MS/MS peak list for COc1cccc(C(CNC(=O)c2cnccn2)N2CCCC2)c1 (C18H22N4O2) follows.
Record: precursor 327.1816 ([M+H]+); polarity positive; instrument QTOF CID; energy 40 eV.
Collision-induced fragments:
**tall** 79.029 / 133.066 / 238.098
**medium** 72.081 / 107.025 / 118.042 / 121.066 / 149.084 / 195.080 / 222.066 / 223.073
**short** 91.055 / 176.072 / 256.107
